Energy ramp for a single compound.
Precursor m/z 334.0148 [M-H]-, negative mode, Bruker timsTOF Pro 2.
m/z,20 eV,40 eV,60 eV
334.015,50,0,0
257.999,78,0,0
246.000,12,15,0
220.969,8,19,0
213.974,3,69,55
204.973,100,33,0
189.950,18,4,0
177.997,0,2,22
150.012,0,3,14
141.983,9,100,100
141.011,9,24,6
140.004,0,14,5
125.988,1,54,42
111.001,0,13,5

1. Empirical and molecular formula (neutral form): C12H14ClNO6S
2. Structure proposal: COc1cc(Cl)ccc1S(=O)(=O)N1CCOCC1C(=O)O
